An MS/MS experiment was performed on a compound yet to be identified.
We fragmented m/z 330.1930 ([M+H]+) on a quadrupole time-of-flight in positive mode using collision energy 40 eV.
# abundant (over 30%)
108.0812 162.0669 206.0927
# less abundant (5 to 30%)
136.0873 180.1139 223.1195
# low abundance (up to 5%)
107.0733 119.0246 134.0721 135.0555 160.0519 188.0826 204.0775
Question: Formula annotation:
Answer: C17H23N5O2
Question: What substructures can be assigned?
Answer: aniline nitrogen, urea, pyridine, morpholine
Question: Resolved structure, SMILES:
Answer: Cc1ccc(CNC(=O)Nc2ccc(N3CCOCC3)nc2)n1C
